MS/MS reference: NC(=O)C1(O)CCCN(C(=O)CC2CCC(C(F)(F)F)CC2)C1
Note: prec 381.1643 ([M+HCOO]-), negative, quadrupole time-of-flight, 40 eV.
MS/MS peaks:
(125.0721,48), (143.0839,999), (191.0683,37), (220.0990,36), (290.1324,68), (290.1373,110), (335.1625,41).
